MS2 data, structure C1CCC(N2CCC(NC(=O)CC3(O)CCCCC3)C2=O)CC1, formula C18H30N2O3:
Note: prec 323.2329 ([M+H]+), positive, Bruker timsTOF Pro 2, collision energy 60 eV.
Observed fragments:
112.113 / 100 | 95.086 / 80 | 83.086 / 23 | 84.045 / 16 | 93.070 / 13 | 183.150 / 8 | 123.081 / 7 | 81.070 / 7 | 79.055 / 7 | 101.071 / 7 | 77.039 / 5 | 67.055 / 4 | 167.131 / 3 | 91.055 / 3 | 99.056 / 3 | 124.076 / 3
